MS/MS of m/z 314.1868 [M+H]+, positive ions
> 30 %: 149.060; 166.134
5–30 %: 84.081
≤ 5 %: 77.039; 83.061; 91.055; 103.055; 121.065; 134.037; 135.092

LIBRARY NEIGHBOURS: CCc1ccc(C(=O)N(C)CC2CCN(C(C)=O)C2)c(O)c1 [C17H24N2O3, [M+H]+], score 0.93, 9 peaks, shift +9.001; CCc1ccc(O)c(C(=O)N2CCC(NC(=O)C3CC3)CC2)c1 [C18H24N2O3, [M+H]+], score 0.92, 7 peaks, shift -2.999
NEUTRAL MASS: 313.1790
FORMULA: C18H23N3O2
PRECURSOR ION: C18H24N3O2+
FRAGMENTS: 166.134 C9H16N3+; 149.060 C9H9O2+; 103.055 C8H7+; 91.055 C7H7+; 84.081 C5H10N+; 77.039 C6H5+
DIAGNOSTIC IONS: 91.055 = benzyl/tropylium, 84.081 = tetrahydropyridinium (piperidine type), 77.039 = phenyl
SMILES: CCc1ccc(C(=O)N2CCC(c3ccnn3C)CC2)c(O)c1
INSTRUMENT: Bruker timsTOF Pro 2
COLLISION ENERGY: 40 eV
CCS: 182.8
